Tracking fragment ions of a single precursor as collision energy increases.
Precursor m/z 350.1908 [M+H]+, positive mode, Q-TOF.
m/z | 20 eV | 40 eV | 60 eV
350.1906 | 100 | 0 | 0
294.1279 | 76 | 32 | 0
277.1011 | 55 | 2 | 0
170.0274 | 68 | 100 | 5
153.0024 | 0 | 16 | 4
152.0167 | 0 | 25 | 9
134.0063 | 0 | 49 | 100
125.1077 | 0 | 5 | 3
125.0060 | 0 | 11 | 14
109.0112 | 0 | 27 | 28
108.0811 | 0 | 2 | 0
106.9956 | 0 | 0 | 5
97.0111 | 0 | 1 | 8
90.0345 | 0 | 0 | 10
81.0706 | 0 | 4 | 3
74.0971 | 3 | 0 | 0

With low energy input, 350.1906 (C18H28N3O2S+) is the prominent product ion; with high energy input, 134.0063 (C7H4NS+) is.
FRAGMENTS	294.1279 C14H20N3O2S+, 277.1011 C14H17N2O2S+, 170.0274 C7H8NO2S+, 153.0024 C7H5O2S+, 152.0167 C7H6NOS+, 134.0063 C7H4NS+, 125.0060 C6H5OS+, 109.0112 C6H5S+
FORMULA	C18H27N3O2S
SMILES	CC(C)(C)NS(=O)(=O)c1ccccc1CNC1CCCC(C#N)C1
